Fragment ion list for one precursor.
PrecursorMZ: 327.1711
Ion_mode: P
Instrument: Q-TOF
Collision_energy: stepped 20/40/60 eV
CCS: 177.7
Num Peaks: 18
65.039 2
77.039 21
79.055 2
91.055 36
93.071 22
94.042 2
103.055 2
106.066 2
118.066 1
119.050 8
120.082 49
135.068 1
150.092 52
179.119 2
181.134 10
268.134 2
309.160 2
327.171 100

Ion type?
[M+H]+
Molecular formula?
C19H22N2O3
Tentative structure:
c12ccccc1OC(C(=O)N(C)Cc1ncc(C)c(OC)c1C)C2
Exam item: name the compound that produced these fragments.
N-[(4-methoxy-3,5-dimethylpyridin-2-yl)methyl]-N-methyl-2,3-dihydro-1-benzofuran-2-carboxamide
